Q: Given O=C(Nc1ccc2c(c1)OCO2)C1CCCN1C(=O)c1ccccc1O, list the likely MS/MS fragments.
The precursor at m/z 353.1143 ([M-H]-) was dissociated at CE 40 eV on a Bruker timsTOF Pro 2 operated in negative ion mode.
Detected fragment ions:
- small (<5%): 256.064 93.035 172.076 121.029
- medium (5-30%): 134.025 136.041 118.030 144.046 114.056 108.046 190.087 107.038 204.090 203.083
- large (>30%): 233.093 205.098
Ion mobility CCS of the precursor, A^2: 184.5
